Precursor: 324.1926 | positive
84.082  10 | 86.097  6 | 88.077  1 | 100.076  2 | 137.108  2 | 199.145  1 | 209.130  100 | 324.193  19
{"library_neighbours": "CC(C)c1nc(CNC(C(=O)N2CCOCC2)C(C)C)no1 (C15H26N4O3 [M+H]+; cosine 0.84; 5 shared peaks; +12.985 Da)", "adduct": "[M+H]+", "neutral_mass": "323.1845", "formula": "C16H25N3O4", "smiles": "CC(C)C(NCc1noc2c1COCC2)C(=O)N1CCOCC1", "instrument": "Bruker timsTOF Pro 2", "collision_energy": "20/40/60 eV combined", "ccs": "178.1"}
